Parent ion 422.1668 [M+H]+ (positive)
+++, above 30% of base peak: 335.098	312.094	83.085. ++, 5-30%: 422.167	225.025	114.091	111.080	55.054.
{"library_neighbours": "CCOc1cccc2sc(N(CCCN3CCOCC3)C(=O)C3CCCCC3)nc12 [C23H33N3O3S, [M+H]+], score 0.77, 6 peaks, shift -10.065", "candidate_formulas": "C21H28ClN3O2S (+1.1 ppm), C15H23F3N7O2P (-1.8 ppm), C17H27NO11 (+2.6 ppm), C11H20F5N9O3 (-3.3 ppm), C14H31Cl2FN5O2P (+4.5 ppm); 82 CHNOPSFCl formulas within 5 ppm", "formula": "C21H28ClN3O2S", "groups": "amide, tertiary amine, benzene ring, morpholine, thiazole, aryl chloride", "smiles": "Cc1c(Cl)ccc2sc(N(CCN3CCOCC3)C(=O)C3CCCCC3)nc12", "instrument": "Orbitrap ID-X", "collision_energy": "30% (normalized)"}
